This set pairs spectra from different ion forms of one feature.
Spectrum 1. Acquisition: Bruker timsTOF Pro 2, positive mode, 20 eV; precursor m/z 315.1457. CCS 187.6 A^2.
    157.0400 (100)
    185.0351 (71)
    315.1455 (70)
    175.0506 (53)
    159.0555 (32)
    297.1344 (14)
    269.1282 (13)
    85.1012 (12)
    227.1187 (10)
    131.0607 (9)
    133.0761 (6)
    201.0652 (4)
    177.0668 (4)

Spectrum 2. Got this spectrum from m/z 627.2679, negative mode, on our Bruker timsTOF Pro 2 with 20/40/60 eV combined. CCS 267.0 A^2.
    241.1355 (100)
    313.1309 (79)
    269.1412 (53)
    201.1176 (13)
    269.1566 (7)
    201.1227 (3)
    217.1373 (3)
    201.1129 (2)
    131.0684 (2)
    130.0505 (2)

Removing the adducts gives 314.1384 from 315.1457 as [M+H]+, 314.1376 from 627.2679 as [2M-H]-.
Formula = C16H18N4O3
Fragments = from the [M+H]+ precursor, 297.1344 C16H17N4O2+; 157.0400 C9H5N2O+; 85.1012 C6H13+
Smiles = c1(-n2cc(C(=O)O)nn2)ccc(NC(=O)CC(C)C2CC2)cc1
